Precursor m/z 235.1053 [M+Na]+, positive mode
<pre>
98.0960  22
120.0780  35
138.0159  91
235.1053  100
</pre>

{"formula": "C10H16N2O3", "fragments": "138.0159 C4H5NNaO3+; 120.0780 C6H11NNa+; 98.0960 C6H12N+", "smiles": "CC(NC(=O)N1CC2CCC1C2)C(=O)O", "instrument": "Orbitrap ID-X", "collision_energy": "stepped or merged NCE 20/30/60"}
